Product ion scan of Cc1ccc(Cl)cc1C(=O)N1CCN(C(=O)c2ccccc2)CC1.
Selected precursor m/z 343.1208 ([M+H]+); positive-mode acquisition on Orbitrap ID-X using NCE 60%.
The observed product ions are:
125.0150 999
105.0332 845
153.0099 573
95.0488 471
143.0256 126
153.0217 85
141.0100 76
89.0382 68
77.0383 44
53.0383 31
98.9993 22
